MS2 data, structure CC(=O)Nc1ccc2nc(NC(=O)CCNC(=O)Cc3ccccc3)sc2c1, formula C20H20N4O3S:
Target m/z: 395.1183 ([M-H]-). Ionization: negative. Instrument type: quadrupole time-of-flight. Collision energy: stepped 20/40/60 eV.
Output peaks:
206.0397: 999 [C9H8N3OS-], 395.1190: 717 [C20H19N4O3S-], 277.0770: 621, 179.0285: 429 [C8H7N2OS-], 164.0049: 155, 218.0394: 37 [C10H8N3OS-], 260.0496: 36 [C12H10N3O2S-], 136.0106: 28
Ion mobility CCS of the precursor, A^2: 199.1
